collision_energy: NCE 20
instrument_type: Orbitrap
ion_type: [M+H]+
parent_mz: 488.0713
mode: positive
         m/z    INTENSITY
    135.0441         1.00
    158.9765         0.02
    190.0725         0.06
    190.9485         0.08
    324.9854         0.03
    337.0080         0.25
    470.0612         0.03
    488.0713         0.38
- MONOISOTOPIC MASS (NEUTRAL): 487.0637
- PRECURSOR_FORMULA: C22H20Cl2N5O2S+
- Top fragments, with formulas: 470.0612 C22H18Cl2N5OS+, 337.0080 C14H11Cl2N4S+, 190.9485 C7H5Cl2S+, 190.0725 C8H8N5O+, 135.0441 C8H7O2+
- Peak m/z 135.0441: C8H7O2+
- From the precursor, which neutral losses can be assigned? H2O (water) to 470.0612
- Which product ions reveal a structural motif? 135.0441 = methylenedioxybenzyl or methoxybenzoyl
- Based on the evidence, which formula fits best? C22H19Cl2N5O2S
- Double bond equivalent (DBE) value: 15
- Functional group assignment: amide; methoxy; thioether; benzene ring; aryl chloride
- Structure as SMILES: COc1ccc(C(=O)NCCc2nnc3ccc(SCc4ccc(Cl)cc4Cl)nn23)cc1
